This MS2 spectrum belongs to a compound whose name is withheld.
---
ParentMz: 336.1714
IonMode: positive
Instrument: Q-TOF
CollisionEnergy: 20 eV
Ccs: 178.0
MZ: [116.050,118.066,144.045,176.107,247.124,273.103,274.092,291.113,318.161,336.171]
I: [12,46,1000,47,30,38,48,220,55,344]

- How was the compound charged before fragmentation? [M+H]+
- What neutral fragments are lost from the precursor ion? H2O (water) to 318.161; C2H7N (dimethylamine or ethylamine) to 291.113
- Top-ranked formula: C20H21N3O2
- Exam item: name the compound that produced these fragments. N-{2-[3-(dimethylcarbamoyl)phenyl]ethyl}indolizine-2-carboxamide
- Output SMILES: CN(C)C(=O)c1cccc(CCNC(=O)c2cc3ccccn3c2)c1
